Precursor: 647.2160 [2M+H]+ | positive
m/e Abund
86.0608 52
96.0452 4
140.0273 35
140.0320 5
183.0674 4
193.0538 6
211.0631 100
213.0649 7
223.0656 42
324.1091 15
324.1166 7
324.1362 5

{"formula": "C15H18ClN3O3", "fragments": "211.0631 C10H12ClN2O+, 140.0273 C7H7ClN+, 96.0452 C5H6NO+, 86.0608 C4H8NO+", "rdbe": "8", "groups": "amide; lactam; secondary amine; benzene ring; morpholine; aryl chloride", "smiles": "O=C(NC1CCN(c2ccccc2Cl)C1=O)C1CNCCO1", "instrument": "Bruker timsTOF Pro 2", "collision_energy": "60 eV", "ccs": "243.6"}
